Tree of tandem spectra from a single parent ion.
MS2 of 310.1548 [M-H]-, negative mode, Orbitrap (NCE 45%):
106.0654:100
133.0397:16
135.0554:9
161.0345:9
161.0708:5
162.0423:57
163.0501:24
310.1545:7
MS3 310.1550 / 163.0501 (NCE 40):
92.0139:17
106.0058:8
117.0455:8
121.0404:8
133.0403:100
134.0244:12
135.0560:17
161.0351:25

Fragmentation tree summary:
C18H20N3O2-, minus C10H13N gives C8H7N2O2-
Candidate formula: C18H21N3O2. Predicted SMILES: CN(CCCNc1cccc2c1NC(=O)CO2)c1ccccc1.
